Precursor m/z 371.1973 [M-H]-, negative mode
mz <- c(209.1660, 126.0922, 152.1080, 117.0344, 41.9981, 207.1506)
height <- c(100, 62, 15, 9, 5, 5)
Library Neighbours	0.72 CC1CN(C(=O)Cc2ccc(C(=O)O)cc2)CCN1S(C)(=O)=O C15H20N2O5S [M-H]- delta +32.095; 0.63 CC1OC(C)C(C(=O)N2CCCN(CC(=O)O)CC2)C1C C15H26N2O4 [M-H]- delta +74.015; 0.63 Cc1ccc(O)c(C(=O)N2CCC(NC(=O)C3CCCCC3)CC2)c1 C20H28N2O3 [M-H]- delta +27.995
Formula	C21H28N2O4
Smiles	O=C(O)c1ccc(CC(=O)N2CCC(NC(=O)C3CCCCC3)CC2)cc1
Instrument	Orbitrap ID-X
Collision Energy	60% (normalized)
